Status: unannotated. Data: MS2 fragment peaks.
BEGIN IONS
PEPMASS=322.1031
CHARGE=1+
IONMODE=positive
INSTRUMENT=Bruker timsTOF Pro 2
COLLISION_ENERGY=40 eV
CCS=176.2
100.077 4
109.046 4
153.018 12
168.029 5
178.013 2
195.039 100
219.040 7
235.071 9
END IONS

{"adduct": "[M+H]+", "precursor_ion": "C15H17FN3O2S+", "fragments": "235.071 C12H12FN2S+, 219.040 C11H8FN2S+, 195.039 C9H8FN2S+, 109.046 C7H6F+, 100.077 C5H10NO+", "formula": "C15H16FN3O2S", "groups": "amide; benzene ring; thiazole; aryl fluoride", "smiles": "N(C(C)=O)C(C)(C)C(=O)Nc1nc(-c2ccc(F)cc2)cs1"}
